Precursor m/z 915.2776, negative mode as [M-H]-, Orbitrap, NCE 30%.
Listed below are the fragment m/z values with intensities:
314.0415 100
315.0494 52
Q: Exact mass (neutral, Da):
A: 916.2849
Q: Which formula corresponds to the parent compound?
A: C40H52O24
Q: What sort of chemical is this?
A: Phenylpropanoids and polyketides > Flavonoids > Flavonoid glycosides
Q: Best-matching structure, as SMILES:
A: COc1c(OC2OC(C)C(O)C(O)C2O)cc2oc(-c3ccc(O)cc3)c(OC3OC(COC4OC(C)C(O)C(O)C4O)C(O)C(O)C3OC3OC(C)C(O)C(O)C3O)c(=O)c2c1O
